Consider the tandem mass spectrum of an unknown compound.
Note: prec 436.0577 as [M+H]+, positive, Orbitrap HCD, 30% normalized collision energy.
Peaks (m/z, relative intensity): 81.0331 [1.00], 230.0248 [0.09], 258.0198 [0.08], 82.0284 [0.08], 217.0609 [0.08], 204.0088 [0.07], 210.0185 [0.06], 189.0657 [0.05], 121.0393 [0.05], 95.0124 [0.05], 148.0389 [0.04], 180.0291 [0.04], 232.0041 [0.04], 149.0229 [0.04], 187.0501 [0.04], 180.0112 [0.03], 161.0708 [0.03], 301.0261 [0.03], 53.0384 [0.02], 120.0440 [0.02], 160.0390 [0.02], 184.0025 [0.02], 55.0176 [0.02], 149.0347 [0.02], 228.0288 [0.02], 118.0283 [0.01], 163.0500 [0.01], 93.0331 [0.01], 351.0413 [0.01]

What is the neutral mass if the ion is [M+H]+? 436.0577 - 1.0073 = 435.0504 Da.
Of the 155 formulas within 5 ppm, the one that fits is C19H12F3N3O4S (+0.8 ppm, RDBE 14).
Explained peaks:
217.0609 C11H9N2O3+, loss of C8H4F3NOS
204.0088 C8H5F3NS+, loss of C11H8N2O4
189.0657 C10H9N2O2+, loss of C9H4F3NO2S
187.0501 C10H7N2O2+, loss of C9H6F3NO2S
121.0393 C6H5N2O+, loss of C13H8F3NO3S
82.0284 C4H4NO+, loss of C15H9F3N2O3S
Observed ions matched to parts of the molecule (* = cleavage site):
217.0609 *C1CN(C(=O)c2cc(-c3ccco3)on2)C1
204.0088 *c1nc2c(C(F)(F)F)cccc2s1
82.0284 *C(=O)N1CC(*)C1
Our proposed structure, n1c(OC2CN(C(=O)c3cc(-c4ccco4)on3)C2)sc2cccc(C(F)(F)F)c12, matches the formula C19H12F3N3O4S.
